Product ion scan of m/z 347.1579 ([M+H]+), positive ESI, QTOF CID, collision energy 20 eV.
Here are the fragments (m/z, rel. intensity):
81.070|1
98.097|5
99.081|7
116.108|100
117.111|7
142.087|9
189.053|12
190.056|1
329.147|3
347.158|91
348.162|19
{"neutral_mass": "346.1504", "precursor_ion": "C16H22F3N2O3+", "fragments": "329.147 C16H20F3N2O2+, 189.053 C9H8F3O+, 142.087 C7H12NO2+, 116.108 C6H14NO+, 99.081 C6H11O+, 98.097 C6H12N+", "formula": "C16H21F3N2O3", "groups": "alcohol; urea; benzene ring; pyrrolidine; trifluoromethyl", "smiles": "CC1(CO)CCCN1C(=O)NCc1ccc(OCC(F)(F)F)cc1"}
